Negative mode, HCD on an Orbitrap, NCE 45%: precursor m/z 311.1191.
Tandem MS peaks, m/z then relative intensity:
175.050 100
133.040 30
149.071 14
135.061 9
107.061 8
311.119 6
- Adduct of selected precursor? [M-H]-
- So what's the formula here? C18H17FN2O2
- Substructures: amide, benzene ring, aryl fluoride
- Proposed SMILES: c1(F)ccc(C2(C(=O)Nc3cccc(NC(C)=O)c3)CC2)cc1
